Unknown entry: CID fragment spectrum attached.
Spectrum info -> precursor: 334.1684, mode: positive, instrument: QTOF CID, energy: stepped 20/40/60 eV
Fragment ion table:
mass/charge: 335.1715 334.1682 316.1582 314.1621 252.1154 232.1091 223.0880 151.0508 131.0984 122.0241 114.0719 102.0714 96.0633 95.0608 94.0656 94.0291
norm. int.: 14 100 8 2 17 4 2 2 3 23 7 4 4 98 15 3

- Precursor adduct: [M+H]+
- Molecular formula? C16H20FN5O2
- Write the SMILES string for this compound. Cn1ccnc1CN1CC(F)CC1CNC(=O)c1cccnc1O
